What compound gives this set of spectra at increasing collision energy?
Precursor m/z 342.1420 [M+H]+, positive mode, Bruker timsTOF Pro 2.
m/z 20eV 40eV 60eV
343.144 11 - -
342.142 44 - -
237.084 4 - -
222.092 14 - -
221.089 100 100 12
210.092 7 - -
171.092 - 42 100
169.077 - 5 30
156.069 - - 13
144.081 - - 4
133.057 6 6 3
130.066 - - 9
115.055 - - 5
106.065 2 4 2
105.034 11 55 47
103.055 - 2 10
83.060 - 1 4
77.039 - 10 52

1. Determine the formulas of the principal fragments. 221.089 C12H11F2N2+, 105.034 C7H5O+, 77.039 C6H5+
2. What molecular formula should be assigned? C19H17F2N3O
3. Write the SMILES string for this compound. O=C(NC(Cc1nccn1C(F)F)c1ccccc1)c1ccccc1
